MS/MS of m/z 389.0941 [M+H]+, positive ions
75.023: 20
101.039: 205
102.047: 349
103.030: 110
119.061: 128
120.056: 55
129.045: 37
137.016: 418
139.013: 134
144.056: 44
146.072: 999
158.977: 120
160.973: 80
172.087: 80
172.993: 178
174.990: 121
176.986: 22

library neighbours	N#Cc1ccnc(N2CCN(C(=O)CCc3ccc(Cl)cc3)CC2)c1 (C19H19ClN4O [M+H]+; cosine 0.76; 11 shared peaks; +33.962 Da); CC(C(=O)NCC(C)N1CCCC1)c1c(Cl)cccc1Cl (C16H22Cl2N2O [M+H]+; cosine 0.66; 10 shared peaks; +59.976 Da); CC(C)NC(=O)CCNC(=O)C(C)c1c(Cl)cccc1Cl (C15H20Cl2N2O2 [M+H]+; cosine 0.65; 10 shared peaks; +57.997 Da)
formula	C19H18Cl2N4O
precursor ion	C19H19Cl2N4O+
fragments	146.072 C8H8N3+, 137.016 C8H6Cl+, 102.047 C8H6+
groups	amide; nitrile; benzene ring; pyridine; piperazine; aryl chloride
smiles	N#Cc1ccnc(N2CCN(C(=O)CCc3cccc(Cl)c3Cl)CC2)c1
instrument	Bruker timsTOF Pro 2
collision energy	60 eV
ccs	181.8
